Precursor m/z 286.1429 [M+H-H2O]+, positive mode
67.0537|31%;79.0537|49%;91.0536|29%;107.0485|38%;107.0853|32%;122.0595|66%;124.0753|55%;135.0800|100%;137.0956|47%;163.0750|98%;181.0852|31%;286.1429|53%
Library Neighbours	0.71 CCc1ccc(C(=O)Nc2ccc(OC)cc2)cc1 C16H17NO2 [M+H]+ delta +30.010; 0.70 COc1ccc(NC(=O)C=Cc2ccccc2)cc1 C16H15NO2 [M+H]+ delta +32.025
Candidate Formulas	C18H22FNS (+1.6 ppm), C7H23Cl2N9 (+2.8 ppm), C17H21NO4 (-2.9 ppm), C8H20F3N7S (+2.9 ppm), C8H23FN5O4P (-3.2 ppm); 11 CHNOPSFCl formulas within 5 ppm
Formula	C17H21NO4
Smiles	COc1ccc(NC(=O)C2CC(=O)OC23CCCCC3)cc1
Instrument	Orbitrap ID-X
Collision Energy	stepped or merged NCE 20/30/60
